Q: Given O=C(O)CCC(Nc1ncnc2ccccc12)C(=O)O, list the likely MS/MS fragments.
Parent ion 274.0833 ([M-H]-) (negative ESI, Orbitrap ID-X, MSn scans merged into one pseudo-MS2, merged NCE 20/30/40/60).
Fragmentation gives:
BIG PEAKS:
144.056 [C8H6N3-], 117.045, 186.103 [C11H12N3-]
MID-SIZE PEAKS:
230.092 [C12H12N3O2-], 274.081 [C13H12N3O4-], 256.071 [C13H10N3O3-], 41.014, 170.072 [C10H8N3-]
